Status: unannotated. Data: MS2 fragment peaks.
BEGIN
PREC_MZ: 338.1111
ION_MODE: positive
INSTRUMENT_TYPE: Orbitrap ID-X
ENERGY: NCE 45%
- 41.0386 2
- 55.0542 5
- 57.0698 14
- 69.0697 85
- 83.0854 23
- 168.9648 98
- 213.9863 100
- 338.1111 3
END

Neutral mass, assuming [M+H]+: 338.1111 - 1.0073 = 337.1038 Da.
Allowing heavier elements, C17H24BrNO fits at -0.9 ppm (RDBE 6).
Fragment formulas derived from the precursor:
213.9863 C8H9BrNO+, loss of C9H16
168.9648 C7H6Br+, loss of C10H19NO
83.0854 C6H11+, loss of C11H14BrNO
69.0697 C5H9+, loss of C12H16BrNO
57.0698 C4H9+, loss of C13H16BrNO; butyl cation
55.0542 C4H7+, loss of C13H18BrNO
What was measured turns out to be c1cc(Br)ccc1CC(=O)NC1CC(C)CC(C)(C)C1, i.e. C17H24BrNO.
